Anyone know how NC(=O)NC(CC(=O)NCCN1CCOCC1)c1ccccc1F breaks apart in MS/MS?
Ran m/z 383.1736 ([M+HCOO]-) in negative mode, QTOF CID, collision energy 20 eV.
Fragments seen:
[144.0435=3%, 170.0627=2%, 190.0692=2% C11H9FNO-, 257.1297=27% C15H17N2O2-, 277.1358=100% C15H18FN2O2-, 294.1629=7% C15H21FN3O2-, 317.1615=14% C16H21N4O3-, 337.1681=46% C16H22FN4O3-]
Ion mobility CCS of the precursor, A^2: 188.5
